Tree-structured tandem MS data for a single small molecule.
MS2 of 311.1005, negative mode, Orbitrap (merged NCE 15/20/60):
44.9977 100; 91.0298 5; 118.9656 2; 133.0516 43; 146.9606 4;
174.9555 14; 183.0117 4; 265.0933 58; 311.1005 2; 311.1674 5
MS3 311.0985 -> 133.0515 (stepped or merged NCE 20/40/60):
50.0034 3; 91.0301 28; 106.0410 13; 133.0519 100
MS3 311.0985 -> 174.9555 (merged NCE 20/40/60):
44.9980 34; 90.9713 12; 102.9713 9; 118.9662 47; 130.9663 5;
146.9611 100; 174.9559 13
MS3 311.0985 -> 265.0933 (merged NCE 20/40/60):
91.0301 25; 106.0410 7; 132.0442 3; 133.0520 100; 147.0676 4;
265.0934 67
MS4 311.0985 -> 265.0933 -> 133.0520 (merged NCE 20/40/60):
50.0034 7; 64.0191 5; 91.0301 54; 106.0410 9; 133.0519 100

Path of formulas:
C12H15N4O6- -(C6H10O6)-> C6H5N4-
C12H15N4O6- -(CH2O2)-> C11H13N4O4- -(C5H8O4)-> C6H5N4-
{"adduct": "[M+HCOO]-", "formula": "C11H14N4O4", "class": "Pyrrolopyrimidine nucleosides and nucleotides", "smiles": "Nc1ncnc2c1ccn2C1OC(CO)C(O)C1O", "name": "tubercidin", "main_family": "Streptomycetaceae"}
